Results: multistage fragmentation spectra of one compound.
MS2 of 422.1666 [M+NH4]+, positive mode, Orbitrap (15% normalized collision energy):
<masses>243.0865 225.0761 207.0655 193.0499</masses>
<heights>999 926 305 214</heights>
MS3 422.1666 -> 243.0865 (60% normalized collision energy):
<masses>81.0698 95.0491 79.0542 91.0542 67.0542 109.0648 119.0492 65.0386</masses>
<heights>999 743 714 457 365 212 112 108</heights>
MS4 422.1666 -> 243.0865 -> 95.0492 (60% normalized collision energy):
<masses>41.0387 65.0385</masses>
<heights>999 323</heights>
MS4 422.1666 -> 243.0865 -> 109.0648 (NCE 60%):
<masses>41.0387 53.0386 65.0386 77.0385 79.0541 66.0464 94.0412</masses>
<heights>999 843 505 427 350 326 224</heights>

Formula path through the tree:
C17H28NO11+ -(C6H13NO5)-> C11H15O6+ -(C5H8O5)-> C6H7O+
C17H28NO11+ -(C6H13NO5)-> C11H15O6+ -(C4H6O5)-> C7H9O+
Q: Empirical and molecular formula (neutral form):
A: C17H24O11
Q: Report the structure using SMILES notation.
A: COC(=O)C1=COC(OC2OC(CO)C(O)C(O)C2O)C2C(C)CC(=O)C12O
Q: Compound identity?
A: Hastatoside
